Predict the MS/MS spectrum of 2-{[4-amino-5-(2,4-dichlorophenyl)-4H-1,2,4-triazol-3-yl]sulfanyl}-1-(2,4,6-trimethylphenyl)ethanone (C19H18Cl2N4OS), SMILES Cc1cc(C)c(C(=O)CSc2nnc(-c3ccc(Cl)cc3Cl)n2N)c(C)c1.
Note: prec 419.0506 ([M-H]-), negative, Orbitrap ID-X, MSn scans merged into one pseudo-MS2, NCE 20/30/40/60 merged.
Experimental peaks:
- STRONG, >30%: 57.9753 257.9526 243.9494
- MEDIUM, 5-30%: 221.9757 242.9419 191.0118 419.0480 258.9603 176.0012
- WEAK, <5%: 214.9359 255.9490 211.9776 403.0298 66.0094 135.9953
